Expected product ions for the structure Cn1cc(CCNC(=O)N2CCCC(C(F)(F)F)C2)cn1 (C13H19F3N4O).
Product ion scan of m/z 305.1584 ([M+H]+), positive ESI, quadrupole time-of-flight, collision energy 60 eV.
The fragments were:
73.046 31
77.021 555
77.040 242
80.050 27
82.066 38
83.062 38
89.020 73
95.011 112
95.030 91
97.046 999
109.027 94
109.077 478
117.052 210
138.054 55
152.069 26
152.082 43
154.085 76
CCS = 160.6
